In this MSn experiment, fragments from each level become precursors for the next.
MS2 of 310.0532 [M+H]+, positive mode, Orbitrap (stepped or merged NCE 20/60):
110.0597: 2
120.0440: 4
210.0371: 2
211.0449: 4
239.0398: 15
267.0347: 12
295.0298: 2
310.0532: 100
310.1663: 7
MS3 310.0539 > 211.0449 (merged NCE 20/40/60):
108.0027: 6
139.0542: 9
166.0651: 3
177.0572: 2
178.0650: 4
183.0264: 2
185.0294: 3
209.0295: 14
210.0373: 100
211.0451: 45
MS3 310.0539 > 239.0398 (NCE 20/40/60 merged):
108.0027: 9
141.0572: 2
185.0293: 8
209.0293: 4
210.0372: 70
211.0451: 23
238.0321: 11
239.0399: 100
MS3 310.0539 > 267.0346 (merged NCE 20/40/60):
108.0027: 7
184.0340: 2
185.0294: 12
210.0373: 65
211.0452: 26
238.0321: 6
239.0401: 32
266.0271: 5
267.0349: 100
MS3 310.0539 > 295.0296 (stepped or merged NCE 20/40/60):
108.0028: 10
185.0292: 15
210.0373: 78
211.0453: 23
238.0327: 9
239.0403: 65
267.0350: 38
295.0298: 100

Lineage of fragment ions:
C17H12NO3S+ -(C2H3O)-> C15H9NO2S+
C17H12NO3S+ -(CH3)-> C16H9NO3S+
- Neutral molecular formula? C17H11NO3S
- What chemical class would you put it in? Phenylpropanoids and polyketides / Coumarins and derivatives
- Putative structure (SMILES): COc1ccc2oc(=O)c(-c3nc4ccccc4s3)cc2c1
